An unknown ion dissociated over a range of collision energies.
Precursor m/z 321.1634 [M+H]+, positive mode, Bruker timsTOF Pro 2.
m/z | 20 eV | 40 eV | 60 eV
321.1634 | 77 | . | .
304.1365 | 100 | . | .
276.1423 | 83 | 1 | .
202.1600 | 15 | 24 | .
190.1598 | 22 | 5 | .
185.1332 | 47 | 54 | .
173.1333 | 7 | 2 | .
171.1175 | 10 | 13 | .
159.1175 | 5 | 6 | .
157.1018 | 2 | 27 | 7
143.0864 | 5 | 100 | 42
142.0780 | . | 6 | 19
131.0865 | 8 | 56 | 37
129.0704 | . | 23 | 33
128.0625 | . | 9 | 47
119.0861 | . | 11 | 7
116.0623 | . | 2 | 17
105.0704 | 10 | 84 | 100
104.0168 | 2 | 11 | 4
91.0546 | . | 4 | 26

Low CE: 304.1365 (C17H22NO2S+) most intense. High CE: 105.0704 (C8H9+) most intense.
{"fragments": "304.1365 C17H22NO2S+, 276.1423 C16H22NOS+, 202.1600 C14H20N+, 190.1598 C13H20N+, 171.1175 C13H15+, 157.1018 C12H13+, 143.0864 C11H11+, 142.0780 C11H10+", "formula": "C17H24N2O2S", "smiles": "Cc1cccc(C2CCCCCN2C(=O)CSCC(N)=O)c1"}
